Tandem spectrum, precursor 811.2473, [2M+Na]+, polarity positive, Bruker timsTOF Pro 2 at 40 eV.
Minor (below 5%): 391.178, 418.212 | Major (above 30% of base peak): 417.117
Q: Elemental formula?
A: C20H18N4O5
Q: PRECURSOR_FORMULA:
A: C40H36N8NaO10+
